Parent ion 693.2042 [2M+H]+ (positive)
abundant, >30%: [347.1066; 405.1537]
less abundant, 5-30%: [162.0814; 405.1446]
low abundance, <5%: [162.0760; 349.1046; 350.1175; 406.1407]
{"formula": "C17H18N2O4S", "smiles": "c1cc(OCC)ccc1S(=O)(=O)Nc1ccc2c(c1)CCC(=O)N2", "instrument": "Bruker timsTOF Pro 2", "collision_energy": "40 eV", "ccs": "266.2"}
